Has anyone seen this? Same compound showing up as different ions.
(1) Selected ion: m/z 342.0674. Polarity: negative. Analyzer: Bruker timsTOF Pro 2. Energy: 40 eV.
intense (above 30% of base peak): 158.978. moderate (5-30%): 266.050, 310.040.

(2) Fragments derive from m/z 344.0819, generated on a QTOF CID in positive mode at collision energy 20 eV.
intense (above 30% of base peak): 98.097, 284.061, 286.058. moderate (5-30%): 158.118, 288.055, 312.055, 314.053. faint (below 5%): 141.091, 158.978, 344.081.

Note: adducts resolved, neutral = 343.0747 from 342.0674 as [M-H]-, 343.0746 from 344.0819 as [M+H]+.
Formula	C16H19Cl2NO3
Fragments	from the [M-H]- precursor, 310.040 C15H14Cl2NO2-; 266.050 C14H14Cl2N-; 158.978 C7H5Cl2-
Smiles	COC(=O)C1(NC(=O)Cc2ccc(Cl)c(Cl)c2)CCCCC1
Name	methyl 1-[2-(3,4-dichlorophenyl)acetamido]cyclohexane-1-carboxylate
